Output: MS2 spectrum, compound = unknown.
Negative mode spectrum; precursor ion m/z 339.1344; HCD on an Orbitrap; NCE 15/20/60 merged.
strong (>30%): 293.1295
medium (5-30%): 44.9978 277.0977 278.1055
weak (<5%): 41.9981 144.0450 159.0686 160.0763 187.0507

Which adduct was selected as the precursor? [M+HCOO]-
Which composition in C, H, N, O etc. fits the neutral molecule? C18H18N2O2
SMILES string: CC1(C)C(=O)Nc2cc(C(=O)NCc3ccccc3)ccc21
